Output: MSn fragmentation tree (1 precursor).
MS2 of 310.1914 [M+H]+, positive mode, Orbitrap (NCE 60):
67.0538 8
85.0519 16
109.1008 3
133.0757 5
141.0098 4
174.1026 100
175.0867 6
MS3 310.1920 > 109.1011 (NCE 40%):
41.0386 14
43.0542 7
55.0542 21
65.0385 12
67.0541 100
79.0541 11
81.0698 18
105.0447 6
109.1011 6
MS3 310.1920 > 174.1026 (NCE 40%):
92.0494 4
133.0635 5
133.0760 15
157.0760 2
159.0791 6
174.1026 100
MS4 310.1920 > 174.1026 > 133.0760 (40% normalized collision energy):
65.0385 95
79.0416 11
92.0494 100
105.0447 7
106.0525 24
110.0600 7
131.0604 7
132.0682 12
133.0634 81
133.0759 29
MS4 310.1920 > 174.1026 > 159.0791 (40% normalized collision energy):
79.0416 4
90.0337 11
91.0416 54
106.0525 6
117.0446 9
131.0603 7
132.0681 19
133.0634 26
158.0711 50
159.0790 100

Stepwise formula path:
C19H24N3O+ -(C11H11N3O)-> C8H13+
C19H24N3O+ -(C9H12O)-> C10H12N3+ -(C2H3N)-> C8H9N2+
C19H24N3O+ -(C9H12O)-> C10H12N3+ -(CH3)-> C9H9N3+
Q: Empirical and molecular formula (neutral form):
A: C19H23N3O
Q: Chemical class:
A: Diazanaphthalenes / Benzodiazines
Q: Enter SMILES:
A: Cc1nc2ccc(NC(=O)CC3CC4CCC3C4)cc2nc1C
